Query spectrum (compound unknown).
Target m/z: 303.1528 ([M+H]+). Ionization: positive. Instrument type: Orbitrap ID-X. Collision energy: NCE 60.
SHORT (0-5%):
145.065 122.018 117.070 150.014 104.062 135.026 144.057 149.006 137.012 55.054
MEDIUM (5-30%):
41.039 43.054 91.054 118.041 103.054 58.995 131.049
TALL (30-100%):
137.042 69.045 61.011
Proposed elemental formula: C17H22N2OS
What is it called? Neticonazole
Write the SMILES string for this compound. CCCCCOc1ccccc1C(=CSC)n1ccnc1
